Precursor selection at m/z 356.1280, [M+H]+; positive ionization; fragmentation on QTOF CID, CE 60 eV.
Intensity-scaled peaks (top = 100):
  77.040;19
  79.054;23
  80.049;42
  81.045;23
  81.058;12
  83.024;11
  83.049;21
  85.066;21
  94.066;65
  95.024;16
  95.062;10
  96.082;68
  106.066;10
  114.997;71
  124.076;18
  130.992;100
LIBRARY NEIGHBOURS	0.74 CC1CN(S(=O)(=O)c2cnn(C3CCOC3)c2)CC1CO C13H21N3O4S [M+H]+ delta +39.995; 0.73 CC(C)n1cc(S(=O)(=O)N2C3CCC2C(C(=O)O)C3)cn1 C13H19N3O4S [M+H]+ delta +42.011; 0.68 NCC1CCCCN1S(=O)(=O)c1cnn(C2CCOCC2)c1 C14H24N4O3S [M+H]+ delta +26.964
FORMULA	C15H21N3O5S
FRAGMENTS	130.992 C3H3N2O2S+; 114.997 C3H3N2OS+; 96.082 C6H10N+
RDBE	7
SMILES	CC1C2CN(S(=O)(=O)c3cnn(C4CCOCC4)c3)C1(C(=O)O)C2
